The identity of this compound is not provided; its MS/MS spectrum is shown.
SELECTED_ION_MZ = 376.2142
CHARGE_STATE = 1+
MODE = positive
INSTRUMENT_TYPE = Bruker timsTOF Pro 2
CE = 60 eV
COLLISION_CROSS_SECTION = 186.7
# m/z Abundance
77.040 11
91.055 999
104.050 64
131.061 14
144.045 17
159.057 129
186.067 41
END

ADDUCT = [M+H]+
NEUTRAL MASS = 375.2059
PRECURSOR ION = C22H26N5O+
FORMULA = C22H25N5O
GROUPS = amide, tertiary amine, benzene ring, piperazine
SMILES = Cc1ccc(-n2cnnc2)c(C(=O)N2CCN(Cc3ccccc3)C(C)C2)c1
